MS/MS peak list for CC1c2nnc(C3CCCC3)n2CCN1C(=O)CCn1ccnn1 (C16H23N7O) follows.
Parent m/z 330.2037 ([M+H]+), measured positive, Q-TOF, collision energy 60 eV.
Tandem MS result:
> 30 %: m/z 164.119, 191.130, 205.145
5–30 %: m/z 70.029, 80.049, 96.056, 96.081, 98.060, 122.071, 138.103, 162.103, 163.099, 178.134, 188.119, 190.133, 233.140
